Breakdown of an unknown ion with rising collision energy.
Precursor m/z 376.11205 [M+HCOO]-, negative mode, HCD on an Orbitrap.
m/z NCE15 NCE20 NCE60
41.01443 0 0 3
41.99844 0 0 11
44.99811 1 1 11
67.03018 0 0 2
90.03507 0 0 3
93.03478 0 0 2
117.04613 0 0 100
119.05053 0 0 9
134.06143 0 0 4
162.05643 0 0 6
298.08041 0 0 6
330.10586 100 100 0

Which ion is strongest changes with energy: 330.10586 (C17H14F2N3O2-) at the low end, 117.04613 (C7H5N2-) at the high end.
{"fragments": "330.10586 C17H14F2N3O2-; 117.04613 C7H5N2-; 41.99844 CNO-", "formula": "C17H15F2N3O2", "smiles": "CC(NC(=O)c1ccc2cncn2c1)c1cccc(OC(F)F)c1"}
